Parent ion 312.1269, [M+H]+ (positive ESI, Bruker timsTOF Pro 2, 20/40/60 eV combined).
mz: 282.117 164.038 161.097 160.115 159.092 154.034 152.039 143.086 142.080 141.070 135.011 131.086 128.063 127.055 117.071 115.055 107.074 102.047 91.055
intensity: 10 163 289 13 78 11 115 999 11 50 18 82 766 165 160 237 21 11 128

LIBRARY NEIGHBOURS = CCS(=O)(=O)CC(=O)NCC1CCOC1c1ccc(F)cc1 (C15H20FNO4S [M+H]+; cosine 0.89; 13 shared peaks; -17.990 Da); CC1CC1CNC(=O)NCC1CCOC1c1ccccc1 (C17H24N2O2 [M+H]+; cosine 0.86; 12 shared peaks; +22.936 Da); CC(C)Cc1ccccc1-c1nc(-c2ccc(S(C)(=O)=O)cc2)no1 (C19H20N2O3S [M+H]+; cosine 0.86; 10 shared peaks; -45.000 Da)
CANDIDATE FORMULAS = C13H15F2N5O2 (+0.8 ppm), C15H21NO4S (+1.6 ppm), C10H22ClN5O2S (+4.3 ppm), C16H22FNS2 (+6.0 ppm), C19H13N5 (+8.1 ppm); 35 CHNOPSFCl formulas within 10 ppm
FORMULA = C15H21NO4S
PRECURSOR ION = C15H22NO4S+
FRAGMENTS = 161.097 C11H13O+; 143.086 C11H11+; 128.063 C10H8+; 127.055 C10H7+; 115.055 C9H7+
NAME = 2-(ethanesulfonyl)-N-{[(2R,3S)-2-phenyloxolan-3-yl]methyl}acetamide
SMILES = CCS(=O)(=O)CC(=O)NCC1CCOC1c1ccccc1
